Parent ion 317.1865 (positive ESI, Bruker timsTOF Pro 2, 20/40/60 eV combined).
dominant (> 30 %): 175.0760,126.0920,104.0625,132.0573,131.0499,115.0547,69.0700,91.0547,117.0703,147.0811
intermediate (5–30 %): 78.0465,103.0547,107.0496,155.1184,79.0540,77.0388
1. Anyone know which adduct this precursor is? [M+H]+
2. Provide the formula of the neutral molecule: C18H24N2O3
3. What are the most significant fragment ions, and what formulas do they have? 175.0760 C11H11O2+; 132.0573 C9H8O+; 131.0499 C9H7O+; 126.0920 C7H12NO+; 115.0547 C9H7+; 104.0625 C8H8+; 91.0547 C7H7+; 69.0700 C5H9+
4. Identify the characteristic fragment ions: 91.0547 = benzyl/tropylium
5. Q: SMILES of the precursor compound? C(=O)(NCc1ccc(OC)c(OCC#C)c1)N(C)CC1CCC1
